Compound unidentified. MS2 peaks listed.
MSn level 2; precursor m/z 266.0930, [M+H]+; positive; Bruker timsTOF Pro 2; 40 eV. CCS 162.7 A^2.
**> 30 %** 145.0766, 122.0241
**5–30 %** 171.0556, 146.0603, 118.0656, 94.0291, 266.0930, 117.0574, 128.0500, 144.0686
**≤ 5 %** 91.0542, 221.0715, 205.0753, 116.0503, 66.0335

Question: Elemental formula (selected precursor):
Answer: C15H12N3O2+
Question: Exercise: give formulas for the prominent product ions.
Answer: 171.0556 C10H7N2O+, 145.0766 C9H9N2+, 122.0241 C6H4NO2+
Question: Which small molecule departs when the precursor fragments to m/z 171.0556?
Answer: C5H5NO
Question: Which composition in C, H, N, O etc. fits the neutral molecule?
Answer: C15H11N3O2
Question: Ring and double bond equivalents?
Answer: 12
Question: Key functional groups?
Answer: amide, benzene ring, pyridine
Question: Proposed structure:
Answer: O=C(Nc1cnc2ccccc2c1)c1ccc(O)nc1
